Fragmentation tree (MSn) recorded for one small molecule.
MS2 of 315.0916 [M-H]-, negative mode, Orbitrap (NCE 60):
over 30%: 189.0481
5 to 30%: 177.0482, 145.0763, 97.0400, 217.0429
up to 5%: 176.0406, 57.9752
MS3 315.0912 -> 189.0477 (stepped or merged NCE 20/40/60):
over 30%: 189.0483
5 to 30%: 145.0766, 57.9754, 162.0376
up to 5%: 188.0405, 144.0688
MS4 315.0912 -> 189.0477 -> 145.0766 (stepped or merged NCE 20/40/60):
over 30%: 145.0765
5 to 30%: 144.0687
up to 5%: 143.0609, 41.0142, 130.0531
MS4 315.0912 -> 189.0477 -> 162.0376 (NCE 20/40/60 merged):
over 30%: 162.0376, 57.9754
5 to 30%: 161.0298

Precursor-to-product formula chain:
C15H15N4O2S- -(C5H6N2O2)-> C10H9N2S- -(CS)-> C9H9N2-
C15H15N4O2S- -(C5H6N2O2)-> C10H9N2S- -(CHN)-> C9H8NS-
Formula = C15H16N4O2S
Smiles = Cc1cc(NC(=O)CSc2nc3cc(C)c(C)cc3[nH]2)no1
